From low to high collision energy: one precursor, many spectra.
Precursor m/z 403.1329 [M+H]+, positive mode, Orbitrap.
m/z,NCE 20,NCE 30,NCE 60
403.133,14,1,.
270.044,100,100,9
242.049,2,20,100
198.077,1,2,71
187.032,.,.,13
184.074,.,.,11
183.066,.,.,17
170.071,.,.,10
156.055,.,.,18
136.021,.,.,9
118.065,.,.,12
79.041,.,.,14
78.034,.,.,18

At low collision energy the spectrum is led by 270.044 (C12H8N5OS+); at high energy, 242.049 (C11H8N5S+) takes over.
fragments	270.044 C12H8N5OS+; 242.049 C11H8N5S+; 198.077 C10H8N5+; 118.065 C8H8N+; 79.041 C5H5N+; 78.034 C5H4N+
formula	C21H18N6OS
smiles	O=C(CSc1nnc2ccc(-c3cccnc3)nn12)N1CCCc2ccccc21
